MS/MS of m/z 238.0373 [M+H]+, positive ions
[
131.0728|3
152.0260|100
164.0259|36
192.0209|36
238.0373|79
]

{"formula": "C10H8ClN3O2", "smiles": "Cc1c(C(=O)O)nnn1-c1cccc(Cl)c1", "instrument": "Orbitrap ID-X", "collision_energy": "NCE 20%"}
